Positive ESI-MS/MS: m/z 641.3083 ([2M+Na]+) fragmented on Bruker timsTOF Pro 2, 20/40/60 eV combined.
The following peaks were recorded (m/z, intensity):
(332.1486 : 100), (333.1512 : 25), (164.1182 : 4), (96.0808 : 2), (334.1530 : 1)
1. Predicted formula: C17H19N5O
2. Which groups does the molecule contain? tertiary amine, benzene ring, pyrrolidine, pyrazole
3. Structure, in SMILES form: c1ccc(-c2nnc(CN3CCCC3Cn3cccn3)o2)cc1
